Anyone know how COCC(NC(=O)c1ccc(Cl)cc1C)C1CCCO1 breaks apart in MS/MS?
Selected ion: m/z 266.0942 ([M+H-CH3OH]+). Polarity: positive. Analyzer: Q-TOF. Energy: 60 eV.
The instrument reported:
89.038:100 99.000:62 115.040:62 125.015:56 139.030:21
CCS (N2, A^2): 158.8
